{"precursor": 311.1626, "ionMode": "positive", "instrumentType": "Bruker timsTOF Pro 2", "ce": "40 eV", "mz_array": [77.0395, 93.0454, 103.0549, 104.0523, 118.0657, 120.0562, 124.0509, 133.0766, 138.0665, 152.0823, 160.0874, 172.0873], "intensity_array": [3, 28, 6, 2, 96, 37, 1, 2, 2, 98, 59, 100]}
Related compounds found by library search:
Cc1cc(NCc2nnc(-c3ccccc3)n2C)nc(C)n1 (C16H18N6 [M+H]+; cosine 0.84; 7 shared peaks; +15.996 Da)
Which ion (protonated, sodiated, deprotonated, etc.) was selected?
[M+H]+
What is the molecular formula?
C16H18N6O
Proposed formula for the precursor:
C16H19N6O+
Give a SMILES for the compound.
COCc1nccc(NCc2nnc(-c3ccccc3)n2C)n1
What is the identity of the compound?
2-(methoxymethyl)-N-[(4-methyl-5-phenyl-4H-1,2,4-triazol-3-yl)methyl]pyrimidin-4-amine
